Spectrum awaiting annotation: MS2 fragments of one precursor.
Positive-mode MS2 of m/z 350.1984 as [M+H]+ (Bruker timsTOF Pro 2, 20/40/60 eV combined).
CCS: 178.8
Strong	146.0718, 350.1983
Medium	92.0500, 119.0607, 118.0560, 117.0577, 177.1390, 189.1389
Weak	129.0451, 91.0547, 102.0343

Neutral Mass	349.1903
Precursor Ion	C20H24N5O+
Fragments	189.1389 C12H17N2+; 177.1390 C11H17N2+; 146.0718 C8H8N3+; 117.0577 C8H7N+; 92.0500 C6H6N+
Formula	C20H23N5O
Rdbe	12
Groups	amide; pyridine; piperidine; pyrazole
Smiles	Cc1ccc(C2CCN(C(=O)Cn3nc(C)c4cccnc43)CC2)cn1
Name	2-{3-methyl-1H-pyrazolo[3,4-b]pyridin-1-yl}-1-[4-(6-methylpyridin-3-yl)piperidin-1-yl]ethan-1-one
